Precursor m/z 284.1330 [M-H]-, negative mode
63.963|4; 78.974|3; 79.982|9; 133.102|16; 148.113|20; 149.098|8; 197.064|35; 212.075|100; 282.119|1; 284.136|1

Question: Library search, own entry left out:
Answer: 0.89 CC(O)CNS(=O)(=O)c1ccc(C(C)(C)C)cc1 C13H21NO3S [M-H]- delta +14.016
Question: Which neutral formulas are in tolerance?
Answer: C7H23N7OS2 (-1.0 ppm), C14H23NO3S (+1.4 ppm), C7H20FN7O2S (+6.9 ppm), C12H20FN5S (-7.3 ppm); 19 CHNOPSFCl formulas within 10 ppm
Question: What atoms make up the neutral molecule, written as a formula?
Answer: C14H23NO3S
Question: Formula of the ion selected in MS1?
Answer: C14H22NO3S-
Question: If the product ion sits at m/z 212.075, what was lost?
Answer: C4H8O
Question: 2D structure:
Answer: CCC(CO)NS(=O)(=O)c1cc(C(C)C)ccc1C
Question: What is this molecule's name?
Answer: N-(1-hydroxybutan-2-yl)-2-methyl-5-(propan-2-yl)benzene-1-sulfonamide
Question: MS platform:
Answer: Bruker timsTOF Pro 2
Question: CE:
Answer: 40 eV
Question: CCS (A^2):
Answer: 167.8
